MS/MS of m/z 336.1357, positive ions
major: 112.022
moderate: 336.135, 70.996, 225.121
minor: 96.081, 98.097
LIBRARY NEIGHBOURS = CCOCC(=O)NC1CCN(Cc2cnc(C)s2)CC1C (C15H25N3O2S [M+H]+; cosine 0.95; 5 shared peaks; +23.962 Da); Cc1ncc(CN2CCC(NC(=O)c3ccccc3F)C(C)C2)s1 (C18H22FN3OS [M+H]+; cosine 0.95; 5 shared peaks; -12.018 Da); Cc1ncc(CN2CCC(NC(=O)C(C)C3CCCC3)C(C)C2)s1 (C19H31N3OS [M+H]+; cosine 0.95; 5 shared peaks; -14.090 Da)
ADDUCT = [M+H]+
FORMULA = C14H20F3N3OS
FRAGMENTS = 225.121 C9H16F3N2O+, 112.022 C5H6NS+
SMILES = Cc1ncc(CN2CCC(NC(=O)CC(F)(F)F)C(C)C2)s1
INSTRUMENT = Bruker timsTOF Pro 2
COLLISION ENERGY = 20/40/60 eV combined
CCS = 176.6
